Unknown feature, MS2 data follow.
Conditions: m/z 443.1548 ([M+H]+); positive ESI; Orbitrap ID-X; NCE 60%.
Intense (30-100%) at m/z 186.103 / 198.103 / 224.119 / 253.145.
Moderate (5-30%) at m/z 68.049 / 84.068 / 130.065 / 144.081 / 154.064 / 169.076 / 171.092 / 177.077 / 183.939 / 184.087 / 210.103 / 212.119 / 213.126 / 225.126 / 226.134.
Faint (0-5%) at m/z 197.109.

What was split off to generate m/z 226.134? C8H8FNO3S
Predicted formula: C22H23FN4O3S
RDBE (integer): 13
Which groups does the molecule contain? methoxy; sulfonamide; benzene ring; piperazine; aryl fluoride
Annotation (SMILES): c1ccc(C)c(-c2ccc(N3CCN(S(=O)(=O)c4cc(F)ccc4OC)CC3)nn2)c1
